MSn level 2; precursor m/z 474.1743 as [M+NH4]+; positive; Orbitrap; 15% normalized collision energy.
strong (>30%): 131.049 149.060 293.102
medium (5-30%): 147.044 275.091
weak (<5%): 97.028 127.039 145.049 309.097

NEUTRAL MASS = 456.1420
CANDIDATE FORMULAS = C18H28ClF3N4S2 (+1.9 ppm), C10H18F6N10O4 (-2.6 ppm), C16H25F5O9 (-3.1 ppm), C24H24O9 (-3.4 ppm); 163 CHNOPSFCl formulas within 5 ppm
FORMULA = C24H24O9
RDBE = 13
GROUPS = ester, phenol, alcohol, glycoside, benzene ring
SMILES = O=C(C=Cc1ccc(O)cc1)OCC1OC(OC(=O)C=Cc2ccccc2)C(O)C(O)C1O
